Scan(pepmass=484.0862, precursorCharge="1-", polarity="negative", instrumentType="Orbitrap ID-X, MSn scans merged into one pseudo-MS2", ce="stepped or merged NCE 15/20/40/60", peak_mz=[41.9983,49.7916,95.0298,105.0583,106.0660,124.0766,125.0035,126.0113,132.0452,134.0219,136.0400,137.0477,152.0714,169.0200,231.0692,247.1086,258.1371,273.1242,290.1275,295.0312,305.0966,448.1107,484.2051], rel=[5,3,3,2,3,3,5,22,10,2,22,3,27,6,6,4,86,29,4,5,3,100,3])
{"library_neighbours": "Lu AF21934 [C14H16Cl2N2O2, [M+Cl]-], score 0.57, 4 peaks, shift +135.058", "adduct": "[M+Cl]-", "neutral_mass": "449.1176", "formula": "C21H24ClN3O4S", "diagnostic_ions": "41.9983 = cyanate", "smiles": "CCC1CC(C(=O)Nc2ccc(C)c(S(=O)(=O)Nc3ccc(Cl)cc3)c2)CC(=O)N1"}
